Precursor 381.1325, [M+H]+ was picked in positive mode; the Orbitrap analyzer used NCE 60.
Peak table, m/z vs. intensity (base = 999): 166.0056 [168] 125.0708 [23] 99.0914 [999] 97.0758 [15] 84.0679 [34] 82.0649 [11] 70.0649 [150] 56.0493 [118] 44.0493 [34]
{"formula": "C17H21ClN4O4", "smiles": "CCOC(=O)CNC(=O)N1CCN(Cc2nc3ccc(Cl)cc3o2)CC1", "name": "ETHYL 2-({4-[(6-CHLORO-1,3-BENZOXAZOL-2-YL)METHYL]PIPERAZINE-1-CARBONYL}AMINO)ACETATE"}
